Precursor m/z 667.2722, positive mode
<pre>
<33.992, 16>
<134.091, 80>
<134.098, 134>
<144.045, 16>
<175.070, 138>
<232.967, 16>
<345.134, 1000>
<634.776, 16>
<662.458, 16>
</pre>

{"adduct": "[2M+Na]+", "formula": "C18H18N4O2", "smiles": "CCc1cccc(NC(=O)CNC(=O)c2cnn3ccccc23)c1", "instrument": "Bruker timsTOF Pro 2", "collision_energy": "40 eV", "ccs": "260.6"}
